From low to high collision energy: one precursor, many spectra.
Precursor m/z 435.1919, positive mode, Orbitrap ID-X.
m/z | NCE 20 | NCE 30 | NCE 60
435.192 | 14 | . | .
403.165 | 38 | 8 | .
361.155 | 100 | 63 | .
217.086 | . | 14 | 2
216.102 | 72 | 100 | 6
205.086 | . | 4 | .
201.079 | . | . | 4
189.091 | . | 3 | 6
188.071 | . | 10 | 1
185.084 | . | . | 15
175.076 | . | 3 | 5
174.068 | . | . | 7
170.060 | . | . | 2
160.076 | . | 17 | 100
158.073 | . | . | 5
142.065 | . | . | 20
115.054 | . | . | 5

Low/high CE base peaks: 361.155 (C22H21N2O3+) / 160.076 (C10H10NO+).
{"adduct": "[M+H]+", "fragments": "403.165 C24H23N2O4+, 361.155 C22H21N2O3+, 217.086 C13H13O3+, 216.102 C13H14NO2+, 188.071 C11H10NO2+, 185.084 C12H11NO+, 160.076 C10H10NO+, 142.065 C10H8N+", "formula": "C25H26N2O5", "smiles": "COC(=O)CC1c2cc(OC)c(OC)cc2CCN1C(=O)c1cc(C)c2ccccc2n1"}
